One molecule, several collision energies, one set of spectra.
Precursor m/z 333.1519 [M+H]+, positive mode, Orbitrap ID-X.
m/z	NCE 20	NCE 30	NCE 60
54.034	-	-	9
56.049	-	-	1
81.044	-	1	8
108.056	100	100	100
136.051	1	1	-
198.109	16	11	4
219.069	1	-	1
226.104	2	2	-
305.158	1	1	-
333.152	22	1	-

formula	C17H18F2N4O
smiles	c1cc(F)c(F)c(C2CCN(C(=O)C3NCc4[nH]ncc43)CC2)c1
